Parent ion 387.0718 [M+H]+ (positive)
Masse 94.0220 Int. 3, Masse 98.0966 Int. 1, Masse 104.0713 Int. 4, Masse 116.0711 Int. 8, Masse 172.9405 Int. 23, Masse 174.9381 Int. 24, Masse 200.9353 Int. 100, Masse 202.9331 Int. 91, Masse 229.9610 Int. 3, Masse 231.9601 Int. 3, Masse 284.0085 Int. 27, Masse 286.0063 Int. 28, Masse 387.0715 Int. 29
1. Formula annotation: C16H20BrFN2O3
2. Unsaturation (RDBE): 7
3. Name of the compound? 2-{[1-(2-bromo-5-fluorobenzoyl)piperidin-4-yl](ethyl)amino}acetic acid
4. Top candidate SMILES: CCN(CC(=O)O)C1CCN(C(=O)c2cc(F)ccc2Br)CC1
5. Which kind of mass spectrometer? Bruker timsTOF Pro 2
6. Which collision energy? 20/40/60 eV combined
7. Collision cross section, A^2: 180.7
